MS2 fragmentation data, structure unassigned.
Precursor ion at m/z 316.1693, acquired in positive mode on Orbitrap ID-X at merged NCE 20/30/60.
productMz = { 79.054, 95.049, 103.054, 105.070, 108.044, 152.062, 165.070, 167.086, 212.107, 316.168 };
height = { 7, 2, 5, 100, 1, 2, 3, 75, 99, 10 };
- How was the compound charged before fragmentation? [M+H]+
- Monoisotopic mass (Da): 315.1623
- Precursor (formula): C22H22NO+
- Annotate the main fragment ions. 212.107 C14H14NO+; 167.086 C13H11+; 105.070 C8H9+; 103.054 C8H7+; 79.054 C6H7+
- m/z 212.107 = C14H14NO+
- Loss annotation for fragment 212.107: C8H8
- What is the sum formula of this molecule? C22H21NO
- IHD? 13
- Which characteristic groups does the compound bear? amide, benzene ring
- Tentative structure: CC(NC(=O)Cc1ccc(-c2ccccc2)cc1)c1ccccc1
